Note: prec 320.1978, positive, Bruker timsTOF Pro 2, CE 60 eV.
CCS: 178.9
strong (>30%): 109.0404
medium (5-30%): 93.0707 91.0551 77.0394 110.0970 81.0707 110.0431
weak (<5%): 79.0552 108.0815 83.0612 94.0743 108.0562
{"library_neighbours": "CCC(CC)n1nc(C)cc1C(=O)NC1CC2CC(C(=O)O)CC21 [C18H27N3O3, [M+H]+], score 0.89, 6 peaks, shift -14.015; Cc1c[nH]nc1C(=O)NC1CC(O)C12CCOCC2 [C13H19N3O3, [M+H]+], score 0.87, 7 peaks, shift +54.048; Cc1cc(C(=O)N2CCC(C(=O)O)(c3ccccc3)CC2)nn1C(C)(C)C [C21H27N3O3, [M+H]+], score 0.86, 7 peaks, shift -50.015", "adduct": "[M+H]+", "neutral_mass": "319.1896", "candidate_formulas": "C14H26FN3O4 (-0.7 ppm), C16H30ClNO3 (-2.8 ppm), C17H25N3O3 (+2.9 ppm), C12H25F4N3O2 (+7.0 ppm); 17 CHNOPSFCl formulas within 10 ppm", "formula": "C17H25N3O3", "rdbe": "7", "groups": "ester; amide; pyrrolidine; pyrazole", "smiles": "n1ccc(C(=O)N2CC3CCCC3(C(=O)OC(C)(C)C)C2)n1C"}
